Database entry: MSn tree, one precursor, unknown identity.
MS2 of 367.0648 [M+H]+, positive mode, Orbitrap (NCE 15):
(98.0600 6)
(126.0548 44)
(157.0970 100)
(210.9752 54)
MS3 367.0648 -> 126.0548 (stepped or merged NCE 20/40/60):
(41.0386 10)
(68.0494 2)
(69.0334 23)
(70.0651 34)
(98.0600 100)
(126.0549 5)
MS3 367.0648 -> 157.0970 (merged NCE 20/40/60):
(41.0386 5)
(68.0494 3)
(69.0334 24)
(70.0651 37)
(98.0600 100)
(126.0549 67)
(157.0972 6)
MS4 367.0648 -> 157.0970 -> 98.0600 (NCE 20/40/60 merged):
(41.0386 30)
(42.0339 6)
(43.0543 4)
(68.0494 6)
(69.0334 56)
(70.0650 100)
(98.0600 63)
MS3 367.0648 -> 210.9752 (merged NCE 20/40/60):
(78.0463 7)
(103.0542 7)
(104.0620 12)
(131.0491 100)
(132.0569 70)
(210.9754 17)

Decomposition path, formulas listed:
C16H20BrN2O3+ -(C10H12BrNO)-> C6H8NO2+
C16H20BrN2O3+ -(C9H7BrO)-> C7H13N2O2+ -(C2H5NO)-> C5H8NO+
C16H20BrN2O3+ -(C7H12N2O2)-> C9H8BrO+
formula: C16H19BrN2O3
smiles: CN(C(=O)CN1CCCC1=O)C1CCOc2ccc(Br)cc21
